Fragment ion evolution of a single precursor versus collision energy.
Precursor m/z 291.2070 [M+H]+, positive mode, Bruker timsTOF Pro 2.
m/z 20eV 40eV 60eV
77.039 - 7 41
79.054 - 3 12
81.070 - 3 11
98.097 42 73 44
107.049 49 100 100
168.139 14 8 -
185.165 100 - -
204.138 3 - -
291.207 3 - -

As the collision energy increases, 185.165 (C10H21N2O+) gives way to 107.049 (C7H7O+) as the dominant ion.
{"fragments": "185.165 C10H21N2O+, 168.139 C10H18NO+, 107.049 C7H7O+, 98.097 C6H12N+, 81.070 C6H9+, 79.054 C6H7+, 77.039 C6H5+", "formula": "C17H26N2O2", "name": "1-{[(4-hydroxyphenyl)methyl]amino}-N-propylcyclohexane-1-carboxamide", "smiles": "CCCNC(=O)C1(NCc2ccc(O)cc2)CCCCC1"}
